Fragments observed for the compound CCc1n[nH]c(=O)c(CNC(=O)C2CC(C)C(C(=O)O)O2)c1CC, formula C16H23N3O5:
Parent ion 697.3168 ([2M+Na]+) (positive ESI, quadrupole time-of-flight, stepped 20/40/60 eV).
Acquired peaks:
204.1099 (18), 360.1533 (100)
CCS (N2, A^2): 256.6
